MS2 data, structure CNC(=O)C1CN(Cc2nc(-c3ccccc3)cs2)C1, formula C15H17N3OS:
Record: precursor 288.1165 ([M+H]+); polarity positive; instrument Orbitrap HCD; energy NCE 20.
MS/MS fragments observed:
86.0600 | 3 C4H8NO+; 98.0600 | 4 C5H8NO+; 127.0865 | 100 C6H11N2O+; 174.0372 | 25 C10H8NS+; 203.0637 | 14 C11H11N2S+; 288.1165 | 58 C15H18N3OS+
